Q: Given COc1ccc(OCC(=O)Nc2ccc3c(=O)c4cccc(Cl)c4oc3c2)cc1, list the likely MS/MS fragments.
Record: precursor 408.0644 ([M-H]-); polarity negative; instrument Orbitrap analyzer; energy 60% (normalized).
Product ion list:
108.0211 [100%] 123.0445 [5%] [C7H7O2-] 145.0513 [2%] 229.0055 [3%] [C13H6ClO2-] 244.0166 [12%] [C13H7ClNO2-] 245.0007 [7%] 284.0120 [54%] [C15H7ClNO3-] 335.0356 [8%]
